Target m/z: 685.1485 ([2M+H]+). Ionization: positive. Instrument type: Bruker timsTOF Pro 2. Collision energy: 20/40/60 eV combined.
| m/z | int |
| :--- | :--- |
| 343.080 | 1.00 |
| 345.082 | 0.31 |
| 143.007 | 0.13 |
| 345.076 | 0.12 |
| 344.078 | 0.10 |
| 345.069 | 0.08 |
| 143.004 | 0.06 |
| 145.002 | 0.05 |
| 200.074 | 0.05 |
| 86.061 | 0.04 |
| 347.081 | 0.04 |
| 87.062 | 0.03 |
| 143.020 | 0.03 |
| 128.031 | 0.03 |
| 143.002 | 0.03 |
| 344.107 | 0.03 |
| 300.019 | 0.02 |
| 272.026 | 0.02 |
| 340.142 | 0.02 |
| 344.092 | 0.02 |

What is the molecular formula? C14H16ClFN4OS. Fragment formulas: 86.061 C4H8NO+. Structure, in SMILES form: Cc1nnc(SCc2cc(Cl)ccc2F)n1CC(=O)N(C)C.
